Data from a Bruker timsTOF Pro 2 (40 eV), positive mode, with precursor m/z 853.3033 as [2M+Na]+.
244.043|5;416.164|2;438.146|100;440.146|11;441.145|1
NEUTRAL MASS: 415.1566
FORMULA: C21H25N3O4S
